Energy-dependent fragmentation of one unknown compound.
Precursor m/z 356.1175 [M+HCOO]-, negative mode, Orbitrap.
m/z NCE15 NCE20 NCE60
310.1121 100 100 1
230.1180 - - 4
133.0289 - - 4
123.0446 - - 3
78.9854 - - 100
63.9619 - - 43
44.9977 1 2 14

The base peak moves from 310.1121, C15H20NO4S-, at the lowest energy to 78.9854, CH3O2S-, at the highest.
FRAGMENTS: 310.1121 C15H20NO4S-, 78.9854 CH3O2S-, 63.9619 O2S-
FORMULA: C15H21NO4S
SMILES: CS(=O)(=O)C1CCCN(C(=O)Cc2ccc(O)cc2)CC1
